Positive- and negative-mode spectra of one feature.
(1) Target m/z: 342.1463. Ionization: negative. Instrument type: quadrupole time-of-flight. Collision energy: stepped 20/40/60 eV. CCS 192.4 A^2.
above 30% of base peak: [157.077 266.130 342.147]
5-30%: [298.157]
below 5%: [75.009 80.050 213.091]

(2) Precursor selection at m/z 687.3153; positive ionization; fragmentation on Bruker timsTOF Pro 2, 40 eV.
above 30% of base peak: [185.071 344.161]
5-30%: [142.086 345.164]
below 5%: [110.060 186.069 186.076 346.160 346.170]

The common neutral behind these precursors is 343.1536 from 342.1463 as [M-H]-, 343.1540 from 687.3153 as [2M+H]+.
- Formula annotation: C18H21N3O4
- Fragment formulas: from the [2M+H]+ precursor, 344.161 C18H22N3O4+; 185.071 C11H9N2O+; 142.086 C7H12NO2+; 110.060 C6H8NO+
- Give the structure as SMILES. COCC1(C(=O)O)CCN(C(=O)c2ccc3nc(C)c(C)nc3c2)C1
